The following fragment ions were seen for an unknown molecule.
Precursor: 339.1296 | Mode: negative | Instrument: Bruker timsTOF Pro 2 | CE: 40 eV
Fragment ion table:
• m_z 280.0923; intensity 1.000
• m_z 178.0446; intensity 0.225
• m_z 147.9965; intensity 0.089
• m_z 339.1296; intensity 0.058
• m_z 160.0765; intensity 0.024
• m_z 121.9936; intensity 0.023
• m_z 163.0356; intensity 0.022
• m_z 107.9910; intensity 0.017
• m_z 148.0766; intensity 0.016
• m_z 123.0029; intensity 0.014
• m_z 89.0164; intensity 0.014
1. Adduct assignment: [M-H]-
2. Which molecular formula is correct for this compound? C18H20N4OS
3. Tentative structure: CCc1nc(NCc2ccc(CNC(C)=O)cc2)c2ccsc2n1
